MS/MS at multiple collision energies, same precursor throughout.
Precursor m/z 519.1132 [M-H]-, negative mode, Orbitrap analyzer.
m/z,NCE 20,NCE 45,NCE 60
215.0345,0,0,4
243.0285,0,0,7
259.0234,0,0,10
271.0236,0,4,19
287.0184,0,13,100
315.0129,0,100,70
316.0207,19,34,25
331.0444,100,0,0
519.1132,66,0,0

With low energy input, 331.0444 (C16H11O8-) is the prominent product ion; with high energy input, 287.0184 (C14H7O7-) is.
fragments	331.0444 C16H11O8-; 316.0207 C15H8O8-; 315.0129 C15H7O8-; 287.0184 C14H7O7-; 271.0236 C14H7O6-; 259.0234 C13H7O6-
formula	C24H24O13
smiles	COc1c(O)cc(-c2oc3cc(O)cc(O)c3c(=O)c2OC2OC(C)C(OC(C)=O)C(O)C2O)cc1O
